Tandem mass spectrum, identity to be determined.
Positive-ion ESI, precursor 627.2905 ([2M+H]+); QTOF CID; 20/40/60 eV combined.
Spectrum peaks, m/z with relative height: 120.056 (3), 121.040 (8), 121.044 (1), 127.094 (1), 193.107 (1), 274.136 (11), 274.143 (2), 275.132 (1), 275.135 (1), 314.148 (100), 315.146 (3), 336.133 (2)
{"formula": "C15H18F3N3O", "rdbe": "7", "smiles": "Cc1ccc(C(=O)N2CCC(C(F)(F)F)C3(CCC3)C2)nn1"}
